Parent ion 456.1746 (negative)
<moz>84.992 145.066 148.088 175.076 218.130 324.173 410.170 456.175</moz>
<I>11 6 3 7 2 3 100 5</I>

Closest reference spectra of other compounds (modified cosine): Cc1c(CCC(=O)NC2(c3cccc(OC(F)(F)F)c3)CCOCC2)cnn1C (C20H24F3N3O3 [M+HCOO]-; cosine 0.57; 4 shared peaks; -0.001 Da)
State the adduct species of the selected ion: [M+HCOO]-
Which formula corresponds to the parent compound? C20H24F3N3O3
Substructure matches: amide; benzene ring; pyrazole; trifluoromethyl
Please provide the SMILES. N(C(=O)CCc1cn(C)nc1C)C1(c2cccc(OC(F)(F)F)c2)CCOCC1
Which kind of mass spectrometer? Bruker timsTOF Pro 2
Energy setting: 20/40/60 eV combined
CCS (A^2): 198.3
